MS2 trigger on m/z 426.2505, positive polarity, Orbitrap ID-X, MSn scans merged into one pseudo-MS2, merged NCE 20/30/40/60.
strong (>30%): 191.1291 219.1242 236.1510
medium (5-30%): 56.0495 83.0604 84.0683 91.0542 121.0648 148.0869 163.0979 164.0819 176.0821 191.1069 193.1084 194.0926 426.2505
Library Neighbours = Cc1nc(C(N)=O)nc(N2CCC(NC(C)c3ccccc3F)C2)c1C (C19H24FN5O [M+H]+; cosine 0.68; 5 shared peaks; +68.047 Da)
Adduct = [M+H]+
Candidate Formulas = C23H31N5O3 (+1.3 ppm), C19H35F3N3O2P (+3.1 ppm), C17H33F2N5O5 (-4.1 ppm); 31 CHNOPSFCl formulas within 5 ppm
Formula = C23H31N5O3
Smiles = CC(CC(=O)N1CCN(c2nnc(C)c(C)c2C(N)=O)CC1)Cc1ccccc1OC
